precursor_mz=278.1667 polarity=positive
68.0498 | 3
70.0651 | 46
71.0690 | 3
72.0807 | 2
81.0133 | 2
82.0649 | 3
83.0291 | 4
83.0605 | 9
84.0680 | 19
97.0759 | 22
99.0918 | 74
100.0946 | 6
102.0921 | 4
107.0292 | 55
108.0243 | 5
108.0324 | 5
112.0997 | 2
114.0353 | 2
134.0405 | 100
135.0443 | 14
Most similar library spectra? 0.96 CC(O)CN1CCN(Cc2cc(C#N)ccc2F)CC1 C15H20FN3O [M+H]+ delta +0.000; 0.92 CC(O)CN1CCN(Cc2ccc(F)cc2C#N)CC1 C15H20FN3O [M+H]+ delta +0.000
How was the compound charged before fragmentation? [M+H]+
Theoretical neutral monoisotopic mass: 277.1590
Neutral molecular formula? C15H20FN3O
Loss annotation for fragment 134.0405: C7H16N2O
Which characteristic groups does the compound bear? methoxy; tertiary amine; nitrile; benzene ring; piperazine; aryl fluoride
Inferred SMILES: COCCN1CCN(Cc2ccc(F)cc2C#N)CC1
State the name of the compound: 5-fluoro-2-{[4-(2-methoxyethyl)piperazin-1-yl]methyl}benzonitrile
MS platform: Bruker timsTOF Pro 2
CE: 60 eV
Collision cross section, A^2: 164.0
